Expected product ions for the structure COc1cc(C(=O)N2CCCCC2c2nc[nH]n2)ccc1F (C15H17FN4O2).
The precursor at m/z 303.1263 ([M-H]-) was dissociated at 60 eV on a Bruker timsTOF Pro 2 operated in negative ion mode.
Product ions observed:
| Ion m/z | I(rel) |
| ---: | ---: |
| 81.0335 | 35 |
| 89.0034 | 41 |
| 89.0071 | 6 |
| 90.0119 | 10 |
| 91.0192 | 35 |
| 107.0484 | 10 |
| 108.0563 | 4 |
| 110.0175 | 100 |
| 110.0215 | 16 |
| 111.0249 | 47 |
| 118.0418 | 38 |
| 125.0397 | 6 |
| 132.0538 | 5 |
| 134.0716 | 10 |
| 134.0803 | 4 |
| 164.0141 | 5 |
| 165.0229 | 8 |
| 166.0303 | 82 |
| 180.0440 | 5 |
| 180.0471 | 14 |
CCS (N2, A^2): 167.6
